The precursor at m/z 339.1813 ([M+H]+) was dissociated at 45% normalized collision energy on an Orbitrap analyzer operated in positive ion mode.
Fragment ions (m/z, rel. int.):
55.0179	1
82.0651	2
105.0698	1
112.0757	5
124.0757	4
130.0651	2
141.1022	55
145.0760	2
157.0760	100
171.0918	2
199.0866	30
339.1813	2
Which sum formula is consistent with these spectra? C19H22N4O2
SMILES: O=C1CC2(CCN(C(=O)CCc3cnn(-c4ccccc4)c3)C2)CN1
